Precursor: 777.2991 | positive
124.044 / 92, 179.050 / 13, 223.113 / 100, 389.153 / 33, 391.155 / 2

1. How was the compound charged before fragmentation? [2M+H]+
2. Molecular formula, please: C20H24N2O4S
3. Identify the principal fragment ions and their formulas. 389.153 C20H25N2O4S+; 223.113 C16H15O+; 179.050 C13H7O+; 124.044 C3H10NO2S+
4. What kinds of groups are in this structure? sulfone; urea; benzene ring
5. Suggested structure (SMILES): C(NC(=O)NCCS(C)(=O)=O)c1ccc(-c2ccc3c(c2)CC(C)O3)cc1
6. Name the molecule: 3-(2-methanesulfonylethyl)-1-{[4-(2-methyl-2,3-dihydro-1-benzofuran-5-yl)phenyl]methyl}urea
7. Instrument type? Bruker timsTOF Pro 2
8. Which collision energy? 40 eV
9. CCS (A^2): 274.7
